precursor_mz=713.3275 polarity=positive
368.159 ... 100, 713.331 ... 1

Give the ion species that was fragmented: [2M+Na]+. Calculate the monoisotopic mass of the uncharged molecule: 345.1689. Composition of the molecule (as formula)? C18H23N3O4. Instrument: Bruker timsTOF Pro 2. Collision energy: 20/40/60 eV combined. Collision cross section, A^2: 253.4.
